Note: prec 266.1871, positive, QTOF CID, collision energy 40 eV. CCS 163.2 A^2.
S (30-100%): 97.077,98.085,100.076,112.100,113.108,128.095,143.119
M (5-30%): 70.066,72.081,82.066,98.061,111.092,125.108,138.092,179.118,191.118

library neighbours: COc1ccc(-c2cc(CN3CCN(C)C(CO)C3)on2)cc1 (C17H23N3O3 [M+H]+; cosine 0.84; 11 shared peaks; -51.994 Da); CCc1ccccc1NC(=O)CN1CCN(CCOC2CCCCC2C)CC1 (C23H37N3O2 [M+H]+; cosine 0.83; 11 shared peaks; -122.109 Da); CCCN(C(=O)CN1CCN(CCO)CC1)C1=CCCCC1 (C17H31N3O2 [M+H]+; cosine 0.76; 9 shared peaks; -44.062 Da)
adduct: [M+H]+
formula: C14H23N3O2
precursor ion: C14H24N3O2+
smiles: CN1CCN(Cc2noc3c2CCCC3)CC1CO
name: {1-methyl-4-[(4,5,6,7-tetrahydro-1,2-benzoxazol-3-yl)methyl]piperazin-2-yl}methanol
